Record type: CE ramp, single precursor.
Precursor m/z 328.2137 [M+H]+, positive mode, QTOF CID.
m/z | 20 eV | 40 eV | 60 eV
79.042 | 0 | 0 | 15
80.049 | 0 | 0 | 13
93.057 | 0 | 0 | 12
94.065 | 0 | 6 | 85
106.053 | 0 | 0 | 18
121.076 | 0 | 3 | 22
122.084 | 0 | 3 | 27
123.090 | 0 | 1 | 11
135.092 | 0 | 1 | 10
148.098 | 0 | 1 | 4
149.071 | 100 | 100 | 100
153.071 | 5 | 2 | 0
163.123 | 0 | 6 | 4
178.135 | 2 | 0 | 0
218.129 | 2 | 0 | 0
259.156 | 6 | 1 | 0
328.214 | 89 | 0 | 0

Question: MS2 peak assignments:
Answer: 149.071 C8H9N2O+; 122.084 C7H10N2+; 121.076 C7H9N2+; 106.053 C6H6N2+; 94.065 C6H8N+; 93.057 C6H7N+; 80.049 C5H6N+; 79.042 C5H5N+
Question: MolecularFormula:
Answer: C18H25N5O
Question: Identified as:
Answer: N,N-dimethyl-5-[2-(1,3,5-trimethyl-1H-pyrazol-4-yl)pyrrolidine-1-carbonyl]pyridin-2-amine
Question: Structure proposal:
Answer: Cc1nn(C)c(C)c1C1CCCN1C(=O)c1ccc(N(C)C)nc1
